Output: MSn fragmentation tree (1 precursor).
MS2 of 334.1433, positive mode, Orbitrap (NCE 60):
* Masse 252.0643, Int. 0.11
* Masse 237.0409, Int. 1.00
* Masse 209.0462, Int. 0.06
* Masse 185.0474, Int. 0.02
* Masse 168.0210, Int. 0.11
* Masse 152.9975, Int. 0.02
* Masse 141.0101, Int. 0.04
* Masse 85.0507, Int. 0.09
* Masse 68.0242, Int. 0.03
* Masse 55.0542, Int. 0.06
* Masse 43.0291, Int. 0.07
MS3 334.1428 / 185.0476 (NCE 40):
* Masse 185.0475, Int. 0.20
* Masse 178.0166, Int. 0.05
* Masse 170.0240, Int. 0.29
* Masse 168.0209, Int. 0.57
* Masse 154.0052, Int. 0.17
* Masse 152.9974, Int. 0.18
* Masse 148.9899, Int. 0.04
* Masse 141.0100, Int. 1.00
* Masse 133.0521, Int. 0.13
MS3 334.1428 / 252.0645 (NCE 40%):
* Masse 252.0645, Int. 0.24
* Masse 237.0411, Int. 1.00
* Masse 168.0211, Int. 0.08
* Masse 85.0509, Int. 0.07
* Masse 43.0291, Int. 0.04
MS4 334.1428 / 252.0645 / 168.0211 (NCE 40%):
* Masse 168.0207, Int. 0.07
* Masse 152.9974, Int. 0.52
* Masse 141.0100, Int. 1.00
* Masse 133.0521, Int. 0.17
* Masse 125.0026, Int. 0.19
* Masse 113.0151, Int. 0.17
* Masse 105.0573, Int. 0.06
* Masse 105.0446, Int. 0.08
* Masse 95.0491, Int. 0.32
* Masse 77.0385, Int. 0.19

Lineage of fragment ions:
C16H21ClN5O+, minus C6H10 gives C10H11ClN5O+
Which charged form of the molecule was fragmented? [M+H]+. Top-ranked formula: C16H20ClN5O. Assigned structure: COc1ccc(Cl)cc1-c1nc(N)nc(NC2CCCCC2)n1.
